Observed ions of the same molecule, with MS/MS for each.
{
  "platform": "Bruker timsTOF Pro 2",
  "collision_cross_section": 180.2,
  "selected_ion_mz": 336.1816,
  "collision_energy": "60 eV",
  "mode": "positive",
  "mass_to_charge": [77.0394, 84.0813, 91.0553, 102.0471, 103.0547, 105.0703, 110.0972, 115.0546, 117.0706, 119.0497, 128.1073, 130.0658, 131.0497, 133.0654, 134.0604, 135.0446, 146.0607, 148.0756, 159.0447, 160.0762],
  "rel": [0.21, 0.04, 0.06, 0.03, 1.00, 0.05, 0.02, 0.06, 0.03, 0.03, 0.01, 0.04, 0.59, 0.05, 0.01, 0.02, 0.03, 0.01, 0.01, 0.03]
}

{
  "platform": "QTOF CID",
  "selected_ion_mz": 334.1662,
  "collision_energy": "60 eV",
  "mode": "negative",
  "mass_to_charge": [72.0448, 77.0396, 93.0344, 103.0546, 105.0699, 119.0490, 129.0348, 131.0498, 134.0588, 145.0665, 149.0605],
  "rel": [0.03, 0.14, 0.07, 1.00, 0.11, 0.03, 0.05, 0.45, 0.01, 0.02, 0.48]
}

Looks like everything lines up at 335.1743 from 336.1816 as [M+H]+, 335.1735 from 334.1662 as [M-H]- neutral.
1. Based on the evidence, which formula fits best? C18H25NO5
2. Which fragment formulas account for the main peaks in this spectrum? from the [M-H]- precursor, 149.0605 C9H9O2-; 131.0498 C9H7O-; 105.0699 C8H9-; 103.0546 C8H7-; 77.0396 C6H5-
3. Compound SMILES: C1(COC)CN(C(=O)CCc2ccccc2C(=O)O)CC(C)(C)O1
